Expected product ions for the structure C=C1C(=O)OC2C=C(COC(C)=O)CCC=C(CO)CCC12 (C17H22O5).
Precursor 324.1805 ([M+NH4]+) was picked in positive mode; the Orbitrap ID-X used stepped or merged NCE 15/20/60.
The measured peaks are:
183.1172 1000 / 171.1171 877 / 229.1227 820 / 217.1229 676 / 129.0697 380 / 211.1122 378 / 168.0935 337 / 155.0855 323 / 153.0698 293 / 143.0856 290 / 128.0619 254 / 199.1122 227
